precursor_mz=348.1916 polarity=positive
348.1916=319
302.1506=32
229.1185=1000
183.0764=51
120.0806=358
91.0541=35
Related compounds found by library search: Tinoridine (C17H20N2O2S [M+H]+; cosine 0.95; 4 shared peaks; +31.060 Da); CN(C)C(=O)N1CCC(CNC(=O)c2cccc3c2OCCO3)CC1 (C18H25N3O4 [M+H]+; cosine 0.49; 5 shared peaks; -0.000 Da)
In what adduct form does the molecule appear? [M+H]+
Which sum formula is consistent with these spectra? C18H25N3O4
Fragmentation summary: 302.1506 C16H20N3O3+, 229.1185 C10H17N2O4+, 183.0764 C8H11N2O3+, 120.0806 C8H10N+, 91.0541 C7H7+
How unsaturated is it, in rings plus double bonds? 8
Structure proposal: C1CN(Cc2ccccc2)CC(C(=O)OCC)C1=NNC(=O)OCC
MS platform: Orbitrap ID-X
CE: NCE 15%
